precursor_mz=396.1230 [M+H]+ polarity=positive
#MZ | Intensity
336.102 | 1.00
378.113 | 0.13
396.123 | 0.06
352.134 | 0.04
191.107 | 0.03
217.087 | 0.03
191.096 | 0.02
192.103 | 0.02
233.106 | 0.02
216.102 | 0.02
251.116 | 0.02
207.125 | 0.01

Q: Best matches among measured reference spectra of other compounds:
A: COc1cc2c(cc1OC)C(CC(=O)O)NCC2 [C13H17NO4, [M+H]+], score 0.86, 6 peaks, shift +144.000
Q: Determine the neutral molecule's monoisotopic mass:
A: 395.1151
Q: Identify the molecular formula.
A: C17H21N3O6S
Q: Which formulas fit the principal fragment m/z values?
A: 378.113 C17H20N3O5S+; 352.134 C16H22N3O4S+; 336.102 C15H18N3O4S+
Q: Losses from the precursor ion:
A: H2O (water) to 378.113, CO2 (carbon dioxide) to 352.134, C2H4O2 (acetic acid) to 336.102
Q: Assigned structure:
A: COc1cc2c(cc1OC)C(CC(=O)O)N(S(=O)(=O)c1ccnn1C)CC2
Q: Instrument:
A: Bruker timsTOF Pro 2
Q: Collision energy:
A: 20 eV
Q: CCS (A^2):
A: 191.9
